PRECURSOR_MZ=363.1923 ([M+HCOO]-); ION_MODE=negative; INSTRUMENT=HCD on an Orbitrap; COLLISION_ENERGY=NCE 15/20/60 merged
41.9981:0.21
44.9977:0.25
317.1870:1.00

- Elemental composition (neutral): C18H26N2O3
- Major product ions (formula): 317.1870 C18H25N2O3-, 41.9981 CNO-
- Identify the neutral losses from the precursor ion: CH2O2 (formic acid from the adduct) to 317.1870
- Tentative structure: Cc1cc(CCNC(=O)N2CCC3(CCOC3)C2)cc(C)c1O
